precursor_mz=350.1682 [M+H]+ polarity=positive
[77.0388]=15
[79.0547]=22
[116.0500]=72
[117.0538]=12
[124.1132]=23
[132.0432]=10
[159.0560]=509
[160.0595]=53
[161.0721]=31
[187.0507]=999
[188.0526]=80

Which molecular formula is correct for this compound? C18H21F2N3O2
From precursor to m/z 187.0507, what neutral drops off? C8H15F2N
Which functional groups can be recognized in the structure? amide, benzene ring, imidazole
Which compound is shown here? N-[2-(4,4-difluorocyclohexyl)ethyl]-3-(2-oxo-2,3-dihydro-1H-imidazol-1-yl)benzamide
Can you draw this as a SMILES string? O=C(NCCC1CCC(F)(F)CC1)c1cccc(-n2cc[nH]c2=O)c1
Which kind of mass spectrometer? Bruker timsTOF Pro 2
Energy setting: 40 eV
CCS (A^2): 187.2
